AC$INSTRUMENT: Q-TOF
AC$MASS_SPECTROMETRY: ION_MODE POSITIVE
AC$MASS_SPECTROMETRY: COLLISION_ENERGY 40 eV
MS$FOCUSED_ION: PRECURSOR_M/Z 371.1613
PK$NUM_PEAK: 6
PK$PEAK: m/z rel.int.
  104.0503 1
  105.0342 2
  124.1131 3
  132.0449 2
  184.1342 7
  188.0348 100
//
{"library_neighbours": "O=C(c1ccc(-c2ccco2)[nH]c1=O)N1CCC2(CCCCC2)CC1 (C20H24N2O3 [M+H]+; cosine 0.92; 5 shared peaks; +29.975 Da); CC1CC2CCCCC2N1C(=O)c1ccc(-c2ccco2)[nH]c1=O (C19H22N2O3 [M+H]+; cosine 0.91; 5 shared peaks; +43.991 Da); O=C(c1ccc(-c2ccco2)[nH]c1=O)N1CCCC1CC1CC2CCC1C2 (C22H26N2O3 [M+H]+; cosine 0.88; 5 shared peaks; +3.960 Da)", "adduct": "[M+H]+", "candidate_formulas": "C20H22N2O5 (+3.1 ppm), C11H21F3N8OS (+7.9 ppm), C10H23ClF4N6O2 (+8.9 ppm), C14H27ClN2O7 (+9.0 ppm); 85 CHNOPSFCl formulas within 10 ppm", "formula": "C20H22N2O5", "fragments": "188.0348 C10H6NO3+; 184.1342 C10H18NO2+", "smiles": "COC(=O)C1CC2CCCCC2N1C(=O)c1ccc(-c2ccco2)[nH]c1=O"}
